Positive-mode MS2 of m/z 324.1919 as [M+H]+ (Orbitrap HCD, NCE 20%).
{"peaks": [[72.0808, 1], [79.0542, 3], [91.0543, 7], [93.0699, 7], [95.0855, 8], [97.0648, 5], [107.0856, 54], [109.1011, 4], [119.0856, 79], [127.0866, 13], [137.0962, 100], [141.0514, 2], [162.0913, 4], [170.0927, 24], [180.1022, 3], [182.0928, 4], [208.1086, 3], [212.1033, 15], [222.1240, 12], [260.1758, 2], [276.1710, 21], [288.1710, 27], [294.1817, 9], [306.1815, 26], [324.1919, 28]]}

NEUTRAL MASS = 323.1845
CANDIDATE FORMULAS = C16H25N3O4 (+0.4 ppm), C13H26FN3O5 (-3.2 ppm), C9H22F5N7 (-3.3 ppm), C19H24F3N (-4.5 ppm), C17H26FN3S (+4.6 ppm); 12 CHNOPSFCl formulas within 5 ppm
FORMULA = C16H25N3O4
SMILES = CC(C)(C)c1nnc(C(=O)NCC2CCC3(CCOCC3)O2)o1
